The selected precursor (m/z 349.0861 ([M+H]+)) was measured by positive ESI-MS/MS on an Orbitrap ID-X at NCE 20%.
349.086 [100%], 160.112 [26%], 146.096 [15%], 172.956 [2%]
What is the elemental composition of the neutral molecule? C18H18Cl2N2O
Ion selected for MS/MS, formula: C18H19Cl2N2O+
Annotate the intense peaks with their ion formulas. 160.112 C11H14N+, 146.096 C10H12N+
To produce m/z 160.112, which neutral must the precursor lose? C7H5Cl2NO
From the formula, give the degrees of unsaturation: 10
Elucidated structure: CN1CCc2ccccc2C1CNC(=O)c1ccc(Cl)c(Cl)c1
Known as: BPR1M97
